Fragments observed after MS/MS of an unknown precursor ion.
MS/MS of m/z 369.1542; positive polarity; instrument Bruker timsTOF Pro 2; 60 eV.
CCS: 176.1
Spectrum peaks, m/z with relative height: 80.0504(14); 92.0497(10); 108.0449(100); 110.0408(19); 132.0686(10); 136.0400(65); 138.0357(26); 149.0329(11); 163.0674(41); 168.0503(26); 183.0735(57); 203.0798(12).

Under [M+H]+, neutral M equals 369.1542 - 1.0073 = 368.1469 Da.
Mass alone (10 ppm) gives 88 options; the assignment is C17H19F3N4O2, error +2.5 ppm, RDBE 9.
Peak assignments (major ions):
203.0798 C9H10F3N2+, loss of C8H10N2O2
149.0329 C5H4F3N2+, loss of C12H16N2O2
136.0400 C7H6NO2+, loss of C10H14F3N3
132.0686 C8H8N2+, loss of C9H12F3N2O2
108.0449 C6H6NO+, loss of C11H14F3N3O
92.0497 C6H6N+, loss of C11H14F3N3O2
Suggested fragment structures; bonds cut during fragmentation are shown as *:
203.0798 *CC1CCc2nc(C(F)(F)F)cn2C1
136.0400 *C(=O)c1cc(C)nc(O)c1
132.0686 *CC1CCc2nc(*)cn2C1
108.0449 *c1cc(C)nc(O)c1
These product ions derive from Cc1cc(C(=O)N(C)CC2CCc3nc(C(F)(F)F)cn3C2)cc(O)n1, molecular formula C17H19F3N4O2.
